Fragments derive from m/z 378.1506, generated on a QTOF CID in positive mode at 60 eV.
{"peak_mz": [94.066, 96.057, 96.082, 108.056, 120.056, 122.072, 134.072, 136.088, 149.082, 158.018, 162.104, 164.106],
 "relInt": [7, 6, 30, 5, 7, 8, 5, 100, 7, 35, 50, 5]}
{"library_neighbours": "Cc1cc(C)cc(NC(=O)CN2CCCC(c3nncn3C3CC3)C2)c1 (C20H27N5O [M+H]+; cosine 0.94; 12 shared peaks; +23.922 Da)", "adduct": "[M+H]+", "neutral_mass": "377.1419", "formula": "C18H21ClFN5O", "groups": "amide; tertiary amine; benzene ring; piperidine; aryl fluoride; aryl chloride", "smiles": "O=C(CN1CCCC(c2nncn2C2CC2)C1)Nc1cc(Cl)ccc1F", "name": "N-(5-chloro-2-fluorophenyl)-2-[3-(4-cyclopropyl-4H-1,2,4-triazol-3-yl)piperidin-1-yl]acetamide"}
